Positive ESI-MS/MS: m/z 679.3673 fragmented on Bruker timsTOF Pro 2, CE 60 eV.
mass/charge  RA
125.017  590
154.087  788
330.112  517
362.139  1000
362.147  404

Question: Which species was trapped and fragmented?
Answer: [2M+Na]+
Question: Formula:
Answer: C18H24N4O2
Question: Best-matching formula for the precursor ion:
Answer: C36H48N8NaO4+
Question: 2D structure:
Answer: Cc1ccc(C)c(-n2ncc(NC(=O)NC3(CO)CCC3)c2C)c1
